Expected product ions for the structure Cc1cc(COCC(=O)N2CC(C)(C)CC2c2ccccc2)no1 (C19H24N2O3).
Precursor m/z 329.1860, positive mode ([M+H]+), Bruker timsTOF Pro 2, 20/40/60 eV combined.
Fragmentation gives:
329.1870	1.00
154.0507	0.92
117.0706	0.83
126.0556	0.79
96.0450	0.76
159.1174	0.24
91.0548	0.23
115.0548	0.21
